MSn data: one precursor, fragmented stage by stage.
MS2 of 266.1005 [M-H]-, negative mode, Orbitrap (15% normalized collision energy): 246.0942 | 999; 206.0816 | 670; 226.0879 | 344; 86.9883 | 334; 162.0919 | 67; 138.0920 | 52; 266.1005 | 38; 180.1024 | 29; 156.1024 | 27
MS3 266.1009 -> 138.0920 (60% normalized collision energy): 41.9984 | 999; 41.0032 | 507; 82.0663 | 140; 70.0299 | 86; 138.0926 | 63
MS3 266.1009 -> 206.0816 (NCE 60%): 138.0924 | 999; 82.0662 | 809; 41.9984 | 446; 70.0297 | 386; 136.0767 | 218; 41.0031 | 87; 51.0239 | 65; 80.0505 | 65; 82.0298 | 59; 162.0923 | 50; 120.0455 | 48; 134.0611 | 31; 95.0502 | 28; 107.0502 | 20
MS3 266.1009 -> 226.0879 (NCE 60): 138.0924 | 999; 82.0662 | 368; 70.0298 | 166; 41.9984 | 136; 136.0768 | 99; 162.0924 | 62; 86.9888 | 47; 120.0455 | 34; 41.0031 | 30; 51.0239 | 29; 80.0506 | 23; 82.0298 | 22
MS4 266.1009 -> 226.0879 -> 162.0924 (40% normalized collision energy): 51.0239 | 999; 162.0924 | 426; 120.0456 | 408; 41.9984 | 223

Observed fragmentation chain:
C11H15F3NO3- -(C3H3F3O2)-> C8H12NO-
C11H15F3NO3- -(F3H3)-> C11H12NO3-
C11H15F3NO3- -(F2H2)-> C11H13FNO3- -(CHFO2)-> C10H12NO-
formula	C11H16F3NO3
smiles	C1CC(CCC(=O)O)CN(C(=O)CC(F)(F)F)C1
